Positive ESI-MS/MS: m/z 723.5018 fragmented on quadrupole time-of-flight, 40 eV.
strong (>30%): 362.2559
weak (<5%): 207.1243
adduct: [2M+H]+
neutral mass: 361.2478
formula: C19H31N5O2
fragments: 362.2559 C19H32N5O2+, 207.1243 C10H15N4O+
smiles: CC(C)c1nnc2n1CC(NC(=O)N1CCCC(OC3CCC3)C1)CC2
